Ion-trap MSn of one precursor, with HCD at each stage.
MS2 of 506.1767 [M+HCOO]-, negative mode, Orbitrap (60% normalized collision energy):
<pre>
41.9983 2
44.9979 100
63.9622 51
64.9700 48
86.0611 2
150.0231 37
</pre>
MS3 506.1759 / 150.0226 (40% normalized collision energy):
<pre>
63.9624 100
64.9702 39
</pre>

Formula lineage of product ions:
C24H29FN3O6S-, minus C20H21FN2O3 gives C4H8NO3S-
Question: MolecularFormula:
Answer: C23H28FN3O4S
Question: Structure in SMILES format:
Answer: O=C(NCc1ccccc1CS(=O)(=O)N1CCOCC1)N1CCCC1c1ccc(F)cc1
